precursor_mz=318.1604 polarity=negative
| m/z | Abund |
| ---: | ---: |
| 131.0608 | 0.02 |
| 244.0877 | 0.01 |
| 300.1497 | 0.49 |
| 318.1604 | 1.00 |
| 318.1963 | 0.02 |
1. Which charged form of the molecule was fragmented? [M-H]-
2. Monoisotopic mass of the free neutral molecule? 319.1685
3. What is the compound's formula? C20H21N3O
4. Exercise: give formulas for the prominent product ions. 300.1497 C20H18N3-
5. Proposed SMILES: CC1(C)CC(=O)C2=C(C1)Nc1ccccc1NC2c1ccccn1
6. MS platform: Orbitrap ID-X
7. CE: NCE 20%
